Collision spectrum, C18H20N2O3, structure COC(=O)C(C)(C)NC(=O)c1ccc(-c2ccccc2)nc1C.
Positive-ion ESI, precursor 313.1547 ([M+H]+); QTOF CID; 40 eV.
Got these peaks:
1) 141.070/5
2) 167.074/3
3) 168.081/48
4) 196.076/100
5) 213.103/3
6) 253.134/7
CCS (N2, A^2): 181.6
